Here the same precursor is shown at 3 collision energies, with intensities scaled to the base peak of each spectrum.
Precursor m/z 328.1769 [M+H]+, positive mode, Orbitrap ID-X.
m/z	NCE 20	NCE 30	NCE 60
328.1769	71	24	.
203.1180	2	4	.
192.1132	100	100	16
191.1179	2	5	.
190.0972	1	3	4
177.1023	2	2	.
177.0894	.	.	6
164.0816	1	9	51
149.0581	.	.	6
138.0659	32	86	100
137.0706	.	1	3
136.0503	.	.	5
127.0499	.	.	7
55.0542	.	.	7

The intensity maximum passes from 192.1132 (C10H14N3O+) at low energy to 138.0659 (C6H8N3O+) at high energy.
Fragments: 192.1132 C10H14N3O+, 164.0816 C8H10N3O+, 138.0659 C6H8N3O+
Formula: C17H21N5O2
Name: 3-cyclopropyl-6-{[1-(5-methoxypyrimidin-2-yl)pyrrolidin-3-yl]methoxy}pyridazine
Smiles: COc1cnc(N2CCC(COc3ccc(C4CC4)nn3)C2)nc1
